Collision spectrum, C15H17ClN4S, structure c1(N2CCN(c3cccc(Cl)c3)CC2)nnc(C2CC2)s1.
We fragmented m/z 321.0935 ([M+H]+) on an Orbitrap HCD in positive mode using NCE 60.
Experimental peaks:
strong (>30%): 74.006 102.024 118.065 [C8H8N+] 119.073 [C8H9N+] 125.017 [C5H5N2S+] 138.010 [C7H5ClN+] 154.042 [C8H9ClN+] 168.059 [C7H10N3S+]
medium (5-30%): 56.049 [C3H6N+] 58.995 67.042 [C4H5N+] 68.049 [C4H6N+] 84.985 [C2HN2S+] 86.006 127.032 [C5H7N2S+] 139.018 [C7H6ClN+]
